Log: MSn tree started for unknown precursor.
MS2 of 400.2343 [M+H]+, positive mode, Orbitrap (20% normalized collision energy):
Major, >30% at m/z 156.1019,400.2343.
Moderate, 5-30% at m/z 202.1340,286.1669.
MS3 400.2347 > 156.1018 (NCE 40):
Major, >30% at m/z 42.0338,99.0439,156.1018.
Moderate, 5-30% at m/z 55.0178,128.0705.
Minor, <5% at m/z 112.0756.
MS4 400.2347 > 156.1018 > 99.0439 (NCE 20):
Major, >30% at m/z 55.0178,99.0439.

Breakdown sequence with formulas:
C21H30N5O3+ -(C13H16N4O)-> C8H14NO2+ -(C3H7N)-> C5H7O2+
1. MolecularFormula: C21H29N5O3
2. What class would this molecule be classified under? Azaspirodecane derivatives
3. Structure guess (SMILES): CC1CCCN(c2ccc(-c3noc(CN4CCC5(CC4)OCCO5)n3)cn2)C1
